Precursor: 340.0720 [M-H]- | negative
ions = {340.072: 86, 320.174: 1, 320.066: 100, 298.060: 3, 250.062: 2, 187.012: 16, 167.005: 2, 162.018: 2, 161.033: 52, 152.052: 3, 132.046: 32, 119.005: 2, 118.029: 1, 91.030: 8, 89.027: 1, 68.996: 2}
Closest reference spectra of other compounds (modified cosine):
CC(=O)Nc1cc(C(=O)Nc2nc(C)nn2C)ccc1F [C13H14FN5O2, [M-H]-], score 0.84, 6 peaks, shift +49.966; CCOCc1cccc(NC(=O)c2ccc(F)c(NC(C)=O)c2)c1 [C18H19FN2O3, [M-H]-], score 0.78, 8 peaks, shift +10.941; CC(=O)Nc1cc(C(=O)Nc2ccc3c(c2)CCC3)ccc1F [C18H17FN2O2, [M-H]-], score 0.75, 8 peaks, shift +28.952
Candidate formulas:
C15H11F4N3O2 (+1.6 ppm), C14H17Cl2N5O (-5.1 ppm), C17H18ClF2NS (-7.0 ppm), C8H16F5N5S2 (+7.5 ppm), C14H17FN3O2PS (+8.7 ppm); 91 CHNOPSFCl formulas within 10 ppm
Give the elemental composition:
C15H11F4N3O2
Resolved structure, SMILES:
n1c(NC(=O)c2ccc(F)c(NC(C)=O)c2)cccc1C(F)(F)F
Instrument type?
Bruker timsTOF Pro 2
Which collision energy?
stepped 20/40/60 eV
CCS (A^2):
175.3
